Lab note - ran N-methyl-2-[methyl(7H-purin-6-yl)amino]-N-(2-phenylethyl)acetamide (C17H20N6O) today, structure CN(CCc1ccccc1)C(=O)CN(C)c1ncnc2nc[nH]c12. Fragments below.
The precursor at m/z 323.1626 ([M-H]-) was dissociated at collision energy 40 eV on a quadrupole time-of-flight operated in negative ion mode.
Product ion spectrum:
| Ion m/z | int | assignment |
| ---: | ---: | ---: |
| 160.0628 | 100 | C7H6N5- |
| 173.0343 | 50 | C7H3N5O- |
| 118.0281 | 36 |  |
| 145.0393 | 18 |  |
| 188.0580 | 12 | C8H6N5O- |
| 146.0469 | 11 | C6H4N5- |
| 219.0995 | 10 | C9H11N6O- |
| 117.0202 | 9 | C5HN4- |
| 133.0517 | 6 | C6H5N4- |
| 162.0781 | 4 | C7H8N5- |
| 147.0547 | 4 |  |
| 132.0435 | 4 |  |
| 144.0312 | 3 | C6H2N5- |
